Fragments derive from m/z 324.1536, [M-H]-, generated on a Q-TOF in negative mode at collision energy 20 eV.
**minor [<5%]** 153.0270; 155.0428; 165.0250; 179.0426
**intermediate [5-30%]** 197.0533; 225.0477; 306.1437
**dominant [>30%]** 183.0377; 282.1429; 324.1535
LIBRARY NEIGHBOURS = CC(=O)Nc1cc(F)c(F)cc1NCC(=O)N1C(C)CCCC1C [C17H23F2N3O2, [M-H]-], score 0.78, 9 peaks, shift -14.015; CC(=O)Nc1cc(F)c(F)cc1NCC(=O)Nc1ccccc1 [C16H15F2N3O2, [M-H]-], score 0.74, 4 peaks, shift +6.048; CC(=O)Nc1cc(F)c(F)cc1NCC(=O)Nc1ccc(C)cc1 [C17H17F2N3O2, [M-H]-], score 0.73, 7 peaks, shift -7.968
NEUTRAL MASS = 325.1602
FORMULA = C16H21F2N3O2
SMILES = C(=O)(CNc1cc(F)c(F)cc1NC(C)=O)N1CCCC(C)C1
